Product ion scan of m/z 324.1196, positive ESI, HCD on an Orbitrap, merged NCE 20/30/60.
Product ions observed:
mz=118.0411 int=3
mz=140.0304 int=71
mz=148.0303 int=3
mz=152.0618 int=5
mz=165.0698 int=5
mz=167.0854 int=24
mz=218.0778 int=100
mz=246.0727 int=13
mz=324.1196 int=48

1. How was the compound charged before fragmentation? [M+H]+
2. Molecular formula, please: C20H15F2NO
3. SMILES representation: O=C(Nc1c(F)cccc1F)C(c1ccccc1)c1ccccc1
